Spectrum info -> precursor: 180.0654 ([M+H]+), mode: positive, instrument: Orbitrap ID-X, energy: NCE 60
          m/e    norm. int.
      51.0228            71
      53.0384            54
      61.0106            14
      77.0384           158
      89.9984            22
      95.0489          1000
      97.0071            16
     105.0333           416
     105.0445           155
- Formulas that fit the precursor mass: C7H11F2NS (+0.5 ppm), C9H9NO3 (-0.7 ppm), C4H10ClN5O (+4.1 ppm)
- Best-fit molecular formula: C9H9NO3
- Peak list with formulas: 105.0333 C7H5O+; 77.0384 C6H5+
- Neutral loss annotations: C2H5NO2 (glycine) to 105.0333
- Molecule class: Benzoic acids and derivatives
- Biosynthetic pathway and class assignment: Amino acids and Peptides; Small peptides
- In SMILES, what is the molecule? c1ccccc1C(=O)NCC(=O)O
- Best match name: Hippuric acid
